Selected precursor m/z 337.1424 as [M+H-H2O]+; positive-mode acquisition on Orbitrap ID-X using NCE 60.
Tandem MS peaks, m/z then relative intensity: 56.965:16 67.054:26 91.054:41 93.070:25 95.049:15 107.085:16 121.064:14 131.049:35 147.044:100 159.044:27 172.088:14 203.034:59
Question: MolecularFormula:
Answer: C21H22O5
Question: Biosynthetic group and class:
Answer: Shikimates and Phenylpropanoids > Coumarins
Question: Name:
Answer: Notopterol
Question: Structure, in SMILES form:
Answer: CC(C)=CC(O)CC(C)=CCOc1c2ccoc2cc2oc(=O)ccc12
